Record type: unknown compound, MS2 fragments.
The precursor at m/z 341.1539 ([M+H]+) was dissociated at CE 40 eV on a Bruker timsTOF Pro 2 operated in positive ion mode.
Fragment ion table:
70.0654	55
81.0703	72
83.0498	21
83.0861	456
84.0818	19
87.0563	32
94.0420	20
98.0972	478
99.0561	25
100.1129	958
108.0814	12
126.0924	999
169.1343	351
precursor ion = C16H25N2O4S+
formula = C16H24N2O4S
rdbe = 6
smiles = CC1CCCCN1C(=O)NCCOc1ccc(S(C)(=O)=O)cc1
name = N-[2-(4-methanesulfonylphenoxy)ethyl]-2-methylpiperidine-1-carboxamide
